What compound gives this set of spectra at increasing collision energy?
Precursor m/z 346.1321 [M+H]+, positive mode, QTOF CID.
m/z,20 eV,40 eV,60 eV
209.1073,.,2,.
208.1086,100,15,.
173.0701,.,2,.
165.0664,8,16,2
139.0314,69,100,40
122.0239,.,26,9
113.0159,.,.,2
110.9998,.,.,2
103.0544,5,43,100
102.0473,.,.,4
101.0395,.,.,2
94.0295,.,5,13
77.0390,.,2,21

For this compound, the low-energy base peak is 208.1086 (C10H14N3O2+) and the high-energy base peak is 103.0544 (C8H7+).
- Top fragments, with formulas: 208.1086 C10H14N3O2+; 165.0664 C8H9N2O2+; 139.0314 C8H8Cl+; 122.0239 C6H4NO2+; 103.0544 C8H7+; 94.0295 C5H4NO+; 77.0390 C6H5+
- Give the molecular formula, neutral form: C18H20ClN3O2
- Structure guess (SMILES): CC(c1ccc(Cl)cc1)N1CCN(C(=O)c2cc[nH]c(=O)c2)CC1
